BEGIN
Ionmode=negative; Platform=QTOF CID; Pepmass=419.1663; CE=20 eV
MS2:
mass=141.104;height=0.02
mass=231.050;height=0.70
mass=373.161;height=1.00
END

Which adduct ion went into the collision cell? [M+HCOO]-. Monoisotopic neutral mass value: 374.1678. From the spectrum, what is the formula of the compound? C15H21F3N6O2. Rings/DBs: 7. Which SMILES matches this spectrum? c1(C(F)(F)F)ccnc(NCCNC(=O)N2CCCC(C(=O)NC)C2)n1.
